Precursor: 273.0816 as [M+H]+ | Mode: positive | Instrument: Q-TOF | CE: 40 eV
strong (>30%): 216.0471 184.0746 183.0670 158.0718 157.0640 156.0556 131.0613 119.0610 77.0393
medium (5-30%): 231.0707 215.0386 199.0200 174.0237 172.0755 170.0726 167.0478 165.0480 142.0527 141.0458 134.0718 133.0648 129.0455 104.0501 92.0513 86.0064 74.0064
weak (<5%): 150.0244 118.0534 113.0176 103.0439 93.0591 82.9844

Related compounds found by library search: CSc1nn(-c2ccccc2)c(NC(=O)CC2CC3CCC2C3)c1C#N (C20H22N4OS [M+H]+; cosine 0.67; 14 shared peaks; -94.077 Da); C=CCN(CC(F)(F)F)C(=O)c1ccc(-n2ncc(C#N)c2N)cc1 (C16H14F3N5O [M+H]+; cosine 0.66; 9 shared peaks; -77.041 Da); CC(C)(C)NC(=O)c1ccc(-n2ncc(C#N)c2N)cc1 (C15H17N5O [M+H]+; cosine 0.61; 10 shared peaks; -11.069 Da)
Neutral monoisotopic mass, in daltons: 272.0732
Formula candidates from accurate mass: C8H15F2N2O4P (+2.1 ppm), C14H18Cl2O (+3.1 ppm), C13H12N4OS (+4.2 ppm); 36 CHNOPSFCl formulas within 10 ppm
Predicted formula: C13H12N4OS
Write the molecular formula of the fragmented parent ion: C13H13N4OS+
Assign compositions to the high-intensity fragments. 231.0707 C11H11N4S+, 215.0386 C10H7N4S+, 183.0670 C10H7N4+, 170.0726 C10H8N3+, 77.0393 C6H5+
Can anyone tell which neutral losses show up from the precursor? C2H2O (ketene) to 231.0707
Structural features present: amide, nitrile, thioether, benzene ring, pyrazole
Elucidated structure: CSc1nn(-c2ccccc2)c(NC(C)=O)c1C#N
